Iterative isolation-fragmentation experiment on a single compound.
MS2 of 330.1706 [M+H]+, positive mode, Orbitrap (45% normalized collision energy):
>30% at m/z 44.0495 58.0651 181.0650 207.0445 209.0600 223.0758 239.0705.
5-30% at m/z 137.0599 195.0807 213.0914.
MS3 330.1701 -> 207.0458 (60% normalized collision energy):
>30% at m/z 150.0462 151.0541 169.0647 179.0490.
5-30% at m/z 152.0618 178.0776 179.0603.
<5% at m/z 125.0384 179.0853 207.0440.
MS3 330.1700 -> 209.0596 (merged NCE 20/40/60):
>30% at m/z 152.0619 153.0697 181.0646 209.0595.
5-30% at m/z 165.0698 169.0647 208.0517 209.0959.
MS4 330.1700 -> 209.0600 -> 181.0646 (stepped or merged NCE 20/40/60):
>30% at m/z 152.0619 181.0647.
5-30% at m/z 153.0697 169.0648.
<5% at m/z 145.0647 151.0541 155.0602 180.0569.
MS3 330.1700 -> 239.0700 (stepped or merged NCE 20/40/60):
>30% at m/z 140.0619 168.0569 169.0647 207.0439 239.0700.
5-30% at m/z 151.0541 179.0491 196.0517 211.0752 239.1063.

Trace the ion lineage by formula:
C19H24NO4+ -(C5H15NO2)-> C14H9O2+ -(CO)-> C13H9O+
C19H24NO4+ -(C4H13NO)-> C15H11O3+
{"formula": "C19H23NO4", "name": "Sinomenine", "smiles": "COC1=CC2C3Cc4ccc(OC)c(O)c4C2(CCN3C)CC1=O"}
